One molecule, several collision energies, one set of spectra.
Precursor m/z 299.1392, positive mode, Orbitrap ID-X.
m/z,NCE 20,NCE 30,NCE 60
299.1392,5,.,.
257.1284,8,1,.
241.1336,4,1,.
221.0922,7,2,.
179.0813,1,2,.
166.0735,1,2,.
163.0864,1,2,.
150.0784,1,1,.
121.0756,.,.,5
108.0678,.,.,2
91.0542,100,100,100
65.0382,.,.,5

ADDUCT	[M+H]+
FRAGMENTS	91.0542 C7H7+
FORMULA	C17H18N2O3
SMILES	CC(=O)Nc1ccc(NC(=O)COCc2ccccc2)cc1
